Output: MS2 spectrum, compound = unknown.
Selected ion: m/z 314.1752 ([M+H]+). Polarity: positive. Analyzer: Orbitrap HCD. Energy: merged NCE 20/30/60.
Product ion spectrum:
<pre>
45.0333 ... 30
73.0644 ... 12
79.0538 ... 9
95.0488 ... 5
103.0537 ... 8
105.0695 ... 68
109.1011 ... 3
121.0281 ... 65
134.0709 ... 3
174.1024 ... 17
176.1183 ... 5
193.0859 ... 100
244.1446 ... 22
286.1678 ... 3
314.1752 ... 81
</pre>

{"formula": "C19H23NO3", "smiles": "CCOCCOc1ccc(C(=O)NCCc2ccccc2)cc1"}
